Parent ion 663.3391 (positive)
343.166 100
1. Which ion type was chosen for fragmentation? [2M+Na]+
2. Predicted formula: C18H20N6
3. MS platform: Bruker timsTOF Pro 2
4. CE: 20 eV
5. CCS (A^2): 265.0
